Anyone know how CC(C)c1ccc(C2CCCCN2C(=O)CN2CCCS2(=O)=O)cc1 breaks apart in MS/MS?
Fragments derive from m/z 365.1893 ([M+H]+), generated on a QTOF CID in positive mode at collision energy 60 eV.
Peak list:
| Peak m/z | RelativeIntensity |
| :--- | :--- |
| 134.0278 | 100.0 |
| 105.0708 | 21.1 |
| 117.0707 | 17.2 |
| 91.0555 | 16.8 |
| 133.1022 | 14.1 |
| 145.1020 | 11.2 |
| 70.0669 | 3.8 |
| 116.0607 | 3.5 |
| 115.0557 | 3.3 |
| 130.0790 | 3.3 |
| 129.0697 | 2.7 |
| 79.0555 | 2.5 |
| 131.0853 | 2.2 |
Collision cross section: 190.7
